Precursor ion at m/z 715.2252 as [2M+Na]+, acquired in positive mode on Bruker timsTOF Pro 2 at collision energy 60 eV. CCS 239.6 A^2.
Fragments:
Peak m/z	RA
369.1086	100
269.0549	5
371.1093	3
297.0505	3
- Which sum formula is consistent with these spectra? C12H21F3N2O4S
- What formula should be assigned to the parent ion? C24H42F6N4NaO8S2+
